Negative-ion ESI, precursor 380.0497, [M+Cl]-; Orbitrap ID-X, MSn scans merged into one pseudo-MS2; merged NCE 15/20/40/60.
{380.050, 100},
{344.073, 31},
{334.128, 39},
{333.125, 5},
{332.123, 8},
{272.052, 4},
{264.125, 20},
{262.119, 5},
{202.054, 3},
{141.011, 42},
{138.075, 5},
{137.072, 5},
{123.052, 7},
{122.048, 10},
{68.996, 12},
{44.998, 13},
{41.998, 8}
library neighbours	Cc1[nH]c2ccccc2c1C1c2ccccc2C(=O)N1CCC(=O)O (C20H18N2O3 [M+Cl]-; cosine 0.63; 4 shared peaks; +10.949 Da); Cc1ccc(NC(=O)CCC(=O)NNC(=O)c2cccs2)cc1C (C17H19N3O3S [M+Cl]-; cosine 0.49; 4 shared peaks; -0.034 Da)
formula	C15H20ClNO4S
precursor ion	C15H20Cl2NO4S-
fragments	344.073 C15H19ClNO4S-; 272.052 C12H15ClNO2S-; 141.011 C7H6ClO-; 41.998 CNO-
diagnostic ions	41.998 = cyanate
smiles	Cc1ccc(Cl)c(OC(C)C(=O)NC2CCS(=O)(=O)CC2)c1
